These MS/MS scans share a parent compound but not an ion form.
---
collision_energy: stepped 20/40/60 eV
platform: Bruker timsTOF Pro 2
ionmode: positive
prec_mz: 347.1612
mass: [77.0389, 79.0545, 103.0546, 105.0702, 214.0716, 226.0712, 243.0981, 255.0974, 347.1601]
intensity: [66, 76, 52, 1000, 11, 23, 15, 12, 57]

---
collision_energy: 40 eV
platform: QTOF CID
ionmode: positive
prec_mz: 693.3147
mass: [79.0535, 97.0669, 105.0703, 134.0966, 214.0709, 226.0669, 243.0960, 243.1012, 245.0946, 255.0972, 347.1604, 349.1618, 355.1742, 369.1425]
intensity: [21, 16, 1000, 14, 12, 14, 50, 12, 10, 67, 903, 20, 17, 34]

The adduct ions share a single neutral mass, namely 346.1539 from 347.1612 as [M+H]+, 346.1537 from 693.3147 as [2M+H]+.
formula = C18H22N2O5
fragments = from the [M+H]+ precursor, 105.0702 C8H9+, 103.0546 C8H7+, 79.0545 C6H7+, 77.0389 C6H5+
smiles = O=C(O)C1CN(C(=O)C2CC(=O)N(Cc3ccc(C)cc3)C2)CCO1
